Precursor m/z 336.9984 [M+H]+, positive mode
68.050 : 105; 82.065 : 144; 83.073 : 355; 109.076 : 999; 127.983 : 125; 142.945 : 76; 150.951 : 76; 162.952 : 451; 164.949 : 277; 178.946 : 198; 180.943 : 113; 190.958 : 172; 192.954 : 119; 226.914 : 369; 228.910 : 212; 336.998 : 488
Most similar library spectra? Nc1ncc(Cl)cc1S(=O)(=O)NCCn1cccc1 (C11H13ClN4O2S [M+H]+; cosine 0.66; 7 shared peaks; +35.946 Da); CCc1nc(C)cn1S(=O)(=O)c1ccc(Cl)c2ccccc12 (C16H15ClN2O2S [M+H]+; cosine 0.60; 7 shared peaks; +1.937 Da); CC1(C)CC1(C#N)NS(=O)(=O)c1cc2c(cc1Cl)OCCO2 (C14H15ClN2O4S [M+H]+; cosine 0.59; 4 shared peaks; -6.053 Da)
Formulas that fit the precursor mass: C8H6F2N6O3S2 (+0.1 ppm), C18H8O3S2 (-1.1 ppm), C7H8ClF3N4O4S (+1.3 ppm), C12H11Cl2FN2O2S (+2.7 ppm); 117 CHNOPSFCl formulas within 10 ppm
Formula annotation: C12H11Cl2FN2O2S
Which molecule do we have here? 1-(2,4-dichloro-3-fluorobenzenesulfonyl)piperidine-4-carbonitrile
What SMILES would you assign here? N#CC1CCN(S(=O)(=O)c2ccc(Cl)c(F)c2Cl)CC1
Instrument: Bruker timsTOF Pro 2
Collision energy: 20/40/60 eV combined
Collision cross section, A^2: 166.2
